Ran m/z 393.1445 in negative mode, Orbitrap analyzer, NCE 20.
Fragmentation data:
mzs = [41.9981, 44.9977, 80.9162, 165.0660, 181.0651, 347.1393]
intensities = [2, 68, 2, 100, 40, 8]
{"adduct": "[M+HCOO]-", "formula": "C21H20N2O3", "fragments": "347.1393 C21H19N2O3-; 181.0651 C13H9O-; 165.0660 C8H9N2O2-", "smiles": "Cn1cccc1C(O)CNC(=O)C1c2ccccc2Oc2ccccc21"}
